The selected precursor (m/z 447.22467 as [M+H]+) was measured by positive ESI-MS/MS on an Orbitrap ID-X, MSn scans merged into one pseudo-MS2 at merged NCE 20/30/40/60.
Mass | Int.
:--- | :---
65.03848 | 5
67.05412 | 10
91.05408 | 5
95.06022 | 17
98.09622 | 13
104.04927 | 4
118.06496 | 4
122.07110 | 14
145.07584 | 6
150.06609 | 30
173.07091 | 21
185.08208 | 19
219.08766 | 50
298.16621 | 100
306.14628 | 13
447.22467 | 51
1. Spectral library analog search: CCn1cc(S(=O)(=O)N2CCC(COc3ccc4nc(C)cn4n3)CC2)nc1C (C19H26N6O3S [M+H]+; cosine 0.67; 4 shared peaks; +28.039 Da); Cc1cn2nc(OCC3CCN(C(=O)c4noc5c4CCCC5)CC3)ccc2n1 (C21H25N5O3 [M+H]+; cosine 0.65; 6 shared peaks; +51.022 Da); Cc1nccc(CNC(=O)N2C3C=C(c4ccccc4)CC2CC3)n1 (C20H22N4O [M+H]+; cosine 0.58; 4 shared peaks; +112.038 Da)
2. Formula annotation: C23H26N8O2
3. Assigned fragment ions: 298.16621 C16H20N5O+; 185.08208 C10H9N4+; 173.07091 C10H9N2O+; 150.06609 C7H8N3O+; 122.07110 C6H8N3+; 98.09622 C6H12N+; 95.06022 C5H7N2+; 67.05412 C5H7+
4. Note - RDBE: 15
5. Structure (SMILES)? Cc1cn2nc(OCC3CCN(C(=O)c4ccc(-n5nc(C)cc5C)nn4)CC3)ccc2n1
